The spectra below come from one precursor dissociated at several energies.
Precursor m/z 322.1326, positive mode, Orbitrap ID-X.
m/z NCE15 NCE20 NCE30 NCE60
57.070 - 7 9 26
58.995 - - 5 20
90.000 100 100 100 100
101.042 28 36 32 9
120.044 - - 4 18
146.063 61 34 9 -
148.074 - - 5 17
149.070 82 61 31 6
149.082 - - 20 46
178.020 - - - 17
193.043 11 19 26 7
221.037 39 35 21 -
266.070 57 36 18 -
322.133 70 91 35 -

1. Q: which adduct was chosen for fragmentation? [M+H]+
2. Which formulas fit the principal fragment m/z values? 266.070 C10H12N5O2S+; 149.082 C7H9N4+; 148.074 C7H8N4+; 146.063 C6H12NOS+; 90.000 C2H4NOS+; 58.995 C2H3S+; 57.070 C4H9+
3. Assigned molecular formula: C14H19N5O2S
4. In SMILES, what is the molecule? COc1ccccc1-n1nnnc1SCC(=O)NC(C)(C)C
5. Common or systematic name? N-(tert-butyl)-2-{[1-(2-methoxyphenyl)-1H-tetraazol-5-yl]thio}acetamide
